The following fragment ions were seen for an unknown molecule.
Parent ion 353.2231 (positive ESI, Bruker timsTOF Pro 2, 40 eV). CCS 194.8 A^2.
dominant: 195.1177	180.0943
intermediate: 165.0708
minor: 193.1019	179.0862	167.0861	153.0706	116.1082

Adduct [M+H]+ -> M = 353.2231 - 1.0073 = 352.2158 Da
Elemental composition C22H28N2O2 (+2.1 ppm, RDBE 10), picked from 31 formulas within 10 ppm.
Annotated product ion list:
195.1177 C15H15+, loss of C7H14N2O2
180.0943 C14H12+, loss of C8H17N2O2
179.0862 C14H11+, loss of C8H18N2O2
Which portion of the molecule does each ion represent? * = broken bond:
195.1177 *C(c1cccc(C)c1)c1cccc(C)c1
Annotation: c1(C)cccc(C(NC(=O)N2CCC(CO)CC2)c2cccc(C)c2)c1, C22H28N2O2
